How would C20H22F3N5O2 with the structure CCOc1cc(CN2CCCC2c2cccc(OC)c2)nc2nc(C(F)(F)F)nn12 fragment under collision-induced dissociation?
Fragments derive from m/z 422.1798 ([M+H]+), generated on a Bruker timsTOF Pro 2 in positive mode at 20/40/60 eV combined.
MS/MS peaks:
Peak m/z	INTENSITY
91.0543	176
107.0493	64
119.0495	59
121.0650	137
129.0701	70
131.0496	62
146.0731	172
161.0967	596
242.1181	63
246.0730	52
274.0912	116
422.1805	1000
